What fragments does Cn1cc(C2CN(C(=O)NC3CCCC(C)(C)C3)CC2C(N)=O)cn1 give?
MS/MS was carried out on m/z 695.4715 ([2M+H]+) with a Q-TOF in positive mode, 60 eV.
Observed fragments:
95.0610 5 C5H7N2+
136.0871 7 C7H10N3+
150.0658 2 C7H8N3O+
166.0959 5 C8H12N3O+
178.0978 56 C9H12N3O+
192.0802 5
195.1245 100 C9H15N4O+
204.0761 7 C10H10N3O2+
221.1033 52 C10H13N4O2+
238.1314 3 C10H16N5O2+
348.2393 6 C18H30N5O2+
Ion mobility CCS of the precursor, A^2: 281.4
